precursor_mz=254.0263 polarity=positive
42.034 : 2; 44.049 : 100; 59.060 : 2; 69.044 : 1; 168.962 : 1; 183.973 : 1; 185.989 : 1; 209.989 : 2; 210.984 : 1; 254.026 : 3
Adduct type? [M+H]+. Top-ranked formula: C9H8ClN5S. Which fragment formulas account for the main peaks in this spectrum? 44.049 C2H6N+. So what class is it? Benzothiadiazoles. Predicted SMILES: Clc1ccc2nsnc2c1NC1=NCCN1. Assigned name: tizanidine. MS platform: Orbitrap ID-X. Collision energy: NCE 60%.
